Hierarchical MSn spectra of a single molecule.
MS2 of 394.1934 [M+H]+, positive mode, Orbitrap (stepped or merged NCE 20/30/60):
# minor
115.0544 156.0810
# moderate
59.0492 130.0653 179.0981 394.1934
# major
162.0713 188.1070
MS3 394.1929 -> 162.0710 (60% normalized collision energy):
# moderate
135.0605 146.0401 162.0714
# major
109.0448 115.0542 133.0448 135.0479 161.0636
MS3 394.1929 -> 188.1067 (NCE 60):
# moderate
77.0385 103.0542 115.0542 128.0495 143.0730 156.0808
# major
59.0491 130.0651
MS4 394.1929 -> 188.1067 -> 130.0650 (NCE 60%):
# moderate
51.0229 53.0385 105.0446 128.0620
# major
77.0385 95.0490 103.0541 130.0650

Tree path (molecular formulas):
C23H25FN3O2+ -(C13H16N2O2)-> C10H9FN+
C23H25FN3O2+ -(C11H11FN2O)-> C12H14NO+ -(C3H6O)-> C9H8N+
formula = C23H24FN3O2
smiles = c1(F)ccc2[nH]cc(CCNC(=O)Cc3cn(CCOC)c4ccccc34)c2c1
